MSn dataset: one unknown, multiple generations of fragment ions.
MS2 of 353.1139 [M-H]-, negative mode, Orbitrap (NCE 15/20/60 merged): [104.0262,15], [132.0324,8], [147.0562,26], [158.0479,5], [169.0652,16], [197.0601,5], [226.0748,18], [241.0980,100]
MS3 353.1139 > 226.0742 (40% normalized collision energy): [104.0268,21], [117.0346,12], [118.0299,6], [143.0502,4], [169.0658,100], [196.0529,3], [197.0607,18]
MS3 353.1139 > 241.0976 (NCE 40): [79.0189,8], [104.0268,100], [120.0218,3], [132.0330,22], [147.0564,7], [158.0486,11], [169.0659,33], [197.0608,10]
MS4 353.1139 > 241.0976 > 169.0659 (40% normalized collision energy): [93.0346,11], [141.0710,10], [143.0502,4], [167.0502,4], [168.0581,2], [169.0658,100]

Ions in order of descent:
C19H17N2O5- -(C6H7O3)-> C13H10N2O2-
C19H17N2O5- -(C5H4O3)-> C14H13N2O2-
Q: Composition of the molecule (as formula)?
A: C19H18N2O5
Q: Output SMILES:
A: C1(c2ccco2)CC(c2ccc(OC)cc2)=NN1C(=O)C1CC1C(=O)O
